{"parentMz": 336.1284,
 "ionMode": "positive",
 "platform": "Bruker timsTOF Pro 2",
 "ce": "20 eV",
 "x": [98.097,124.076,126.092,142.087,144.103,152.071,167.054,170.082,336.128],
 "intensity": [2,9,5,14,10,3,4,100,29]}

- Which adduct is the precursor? [M+H]+
- If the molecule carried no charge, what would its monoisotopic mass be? 335.1205
- Which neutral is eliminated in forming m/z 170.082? C4H5F3N4
- Formula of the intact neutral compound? C12H16F3N5O3
- Enter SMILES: CC1CN(C(=O)NCc2nc(C(F)(F)F)n[nH]2)CCC1C(=O)O
